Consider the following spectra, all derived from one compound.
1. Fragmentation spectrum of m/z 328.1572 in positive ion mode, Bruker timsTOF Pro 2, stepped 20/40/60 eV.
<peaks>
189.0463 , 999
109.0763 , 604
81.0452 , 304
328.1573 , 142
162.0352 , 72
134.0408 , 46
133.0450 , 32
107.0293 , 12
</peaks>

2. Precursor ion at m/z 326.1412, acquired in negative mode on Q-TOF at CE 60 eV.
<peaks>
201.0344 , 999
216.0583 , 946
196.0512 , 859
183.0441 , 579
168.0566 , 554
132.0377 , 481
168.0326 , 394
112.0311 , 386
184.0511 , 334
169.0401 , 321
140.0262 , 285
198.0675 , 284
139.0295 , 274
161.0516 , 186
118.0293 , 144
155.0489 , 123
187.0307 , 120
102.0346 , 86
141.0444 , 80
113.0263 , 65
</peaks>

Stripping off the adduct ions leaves 327.1499 from 328.1572 as [M+H]+, 327.1485 from 326.1412 as [M-H]-.
Formula: C17H18FN5O. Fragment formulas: from the [M-H]- precursor, 216.0583 C11H7FN3O-; 196.0512 C11H6N3O-; 184.0511 C10H6N3O-; 183.0441 C10H5N3O-; 168.0566 C10H6N3-. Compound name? N-[(1-ethyl-1H-pyrazol-4-yl)methyl]-3-(2-fluorophenyl)-N-methyl-1H-pyrazole-4-carboxamide. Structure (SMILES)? c1ccc(F)c(-c2n[nH]cc2C(=O)N(C)Cc2cnn(CC)c2)c1.
